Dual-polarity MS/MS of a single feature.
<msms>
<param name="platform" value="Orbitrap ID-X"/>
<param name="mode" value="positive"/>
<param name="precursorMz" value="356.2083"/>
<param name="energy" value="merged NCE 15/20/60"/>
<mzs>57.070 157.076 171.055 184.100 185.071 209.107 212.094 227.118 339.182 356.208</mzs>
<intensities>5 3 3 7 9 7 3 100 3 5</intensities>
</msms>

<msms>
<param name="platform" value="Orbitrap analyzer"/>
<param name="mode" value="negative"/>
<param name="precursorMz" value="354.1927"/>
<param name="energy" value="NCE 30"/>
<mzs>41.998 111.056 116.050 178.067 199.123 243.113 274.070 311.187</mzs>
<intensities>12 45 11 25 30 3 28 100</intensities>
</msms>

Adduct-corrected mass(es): 355.2010 from 356.2083 as [M+H]+, 355.2000 from 354.1927 as [M-H]-.
Q: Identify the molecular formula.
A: C19H25N5O2
Q: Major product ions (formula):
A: from the [M-H]- precursor, 311.187 C18H23N4O-, 199.123 C13H15N2-, 111.056 C5H7N2O-, 41.998 CNO-
Q: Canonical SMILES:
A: CC(C)(C)c1nn(-c2ccccc2)cc1C(=O)NC1CCN(C(N)=O)C1
